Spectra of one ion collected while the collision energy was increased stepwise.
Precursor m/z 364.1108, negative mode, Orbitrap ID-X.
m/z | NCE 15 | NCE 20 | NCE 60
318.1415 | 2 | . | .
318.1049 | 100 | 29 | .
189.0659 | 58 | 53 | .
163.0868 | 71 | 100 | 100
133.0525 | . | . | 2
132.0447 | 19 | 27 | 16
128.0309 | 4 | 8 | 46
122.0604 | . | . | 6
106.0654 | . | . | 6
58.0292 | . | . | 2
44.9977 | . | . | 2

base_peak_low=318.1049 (C16H14F2N3O2-); base_peak_high=163.0868 (C9H11N2O-)
1. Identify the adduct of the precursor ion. [M+HCOO]-
2. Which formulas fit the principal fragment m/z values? 318.1049 C16H14F2N3O2-, 189.0659 C10H9N2O2-, 163.0868 C9H11N2O-, 132.0447 C8H6NO-, 128.0309 C6H4F2N-
3. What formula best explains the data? C16H15F2N3O2
4. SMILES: CNC(=O)Cc1ccc(NC(=O)Nc2c(F)cccc2F)cc1
